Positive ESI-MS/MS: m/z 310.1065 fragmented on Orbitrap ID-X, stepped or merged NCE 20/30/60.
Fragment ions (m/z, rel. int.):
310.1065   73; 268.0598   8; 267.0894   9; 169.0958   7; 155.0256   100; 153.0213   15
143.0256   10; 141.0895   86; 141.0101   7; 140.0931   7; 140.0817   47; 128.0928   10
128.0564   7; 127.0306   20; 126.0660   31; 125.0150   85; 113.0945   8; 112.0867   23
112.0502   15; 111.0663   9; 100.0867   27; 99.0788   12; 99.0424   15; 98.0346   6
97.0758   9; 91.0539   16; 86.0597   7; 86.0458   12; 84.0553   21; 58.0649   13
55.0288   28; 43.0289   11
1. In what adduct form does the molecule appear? [M+H]+
2. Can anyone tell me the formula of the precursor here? C13H17ClN5O2+
3. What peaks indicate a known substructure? 125.0150 = chlorobenzyl
4. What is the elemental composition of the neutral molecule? C13H16ClN5O2
5. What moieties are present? amide; benzene ring; aryl chloride
6. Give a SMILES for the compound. CCCn1nnnc1NC(=O)COc1ccc(Cl)cc1C
